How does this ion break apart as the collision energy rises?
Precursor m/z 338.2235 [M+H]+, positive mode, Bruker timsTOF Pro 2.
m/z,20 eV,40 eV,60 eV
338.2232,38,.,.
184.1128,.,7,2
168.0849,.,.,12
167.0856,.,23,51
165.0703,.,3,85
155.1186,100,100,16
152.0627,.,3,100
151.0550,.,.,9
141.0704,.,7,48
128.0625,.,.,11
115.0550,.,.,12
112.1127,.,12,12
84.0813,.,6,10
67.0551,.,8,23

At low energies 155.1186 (C8H15N2O+) dominates the spectrum; 152.0627 (C12H8+) does so at high energies.
Question: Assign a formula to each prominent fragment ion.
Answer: 167.0856 C13H11+, 165.0703 C13H9+, 155.1186 C8H15N2O+, 152.0627 C12H8+, 141.0704 C11H9+, 128.0625 C10H8+, 112.1127 C7H14N+, 84.0813 C5H10N+
Question: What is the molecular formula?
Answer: C21H27N3O
Question: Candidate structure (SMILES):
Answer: CN(C)C1CC(CNC(=O)NC2CC2c2ccc3ccccc3c2)C1
